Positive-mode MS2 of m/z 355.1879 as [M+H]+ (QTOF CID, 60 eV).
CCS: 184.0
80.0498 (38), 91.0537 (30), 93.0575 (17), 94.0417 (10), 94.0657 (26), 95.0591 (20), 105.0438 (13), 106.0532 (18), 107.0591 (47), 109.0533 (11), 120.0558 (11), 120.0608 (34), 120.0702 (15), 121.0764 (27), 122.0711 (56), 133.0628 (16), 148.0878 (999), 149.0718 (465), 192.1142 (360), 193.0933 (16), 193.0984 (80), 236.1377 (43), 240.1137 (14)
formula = C18H22N6O2
fragments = 236.1377 C12H18N3O2+; 193.0984 C10H13N2O2+; 192.1142 C10H14N3O+; 149.0718 C8H9N2O+; 148.0878 C8H10N3+; 122.0711 C6H8N3+; 107.0591 C6H7N2+
smiles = CC1Cc2c(C(=O)NCCn3nnc4ccccc43)nn(C)c2C(C)O1
